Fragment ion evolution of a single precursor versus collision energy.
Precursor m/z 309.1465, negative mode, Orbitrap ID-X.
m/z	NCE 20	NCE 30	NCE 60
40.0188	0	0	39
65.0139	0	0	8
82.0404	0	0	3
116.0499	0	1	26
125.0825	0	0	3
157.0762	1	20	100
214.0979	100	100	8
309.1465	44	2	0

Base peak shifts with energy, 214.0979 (C12H12N3O-) first, then 157.0762 (C10H9N2-) at the top of the ramp.
- What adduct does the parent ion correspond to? [M-H]-
- Which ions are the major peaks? 214.0979 C12H12N3O-, 157.0762 C10H9N2-, 40.0188 C2H2N-
- Assigned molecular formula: C16H18N6O
- Molecular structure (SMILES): Cc1ccc(-c2cc(C(=O)N(C)Cc3n[nH]c(C)n3)[nH]n2)cc1
